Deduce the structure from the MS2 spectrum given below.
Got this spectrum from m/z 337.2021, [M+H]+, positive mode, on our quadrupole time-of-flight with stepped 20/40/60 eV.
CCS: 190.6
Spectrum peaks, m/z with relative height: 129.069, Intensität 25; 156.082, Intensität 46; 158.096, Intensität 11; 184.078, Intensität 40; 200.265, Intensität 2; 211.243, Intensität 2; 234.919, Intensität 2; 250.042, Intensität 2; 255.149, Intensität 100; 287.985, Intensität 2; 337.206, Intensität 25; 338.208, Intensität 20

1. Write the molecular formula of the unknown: C20H24N4O
2. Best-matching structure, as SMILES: Cc1ccc2nc(C)c(C(=O)NCC(C)Cn3ccnc3C)cc2c1
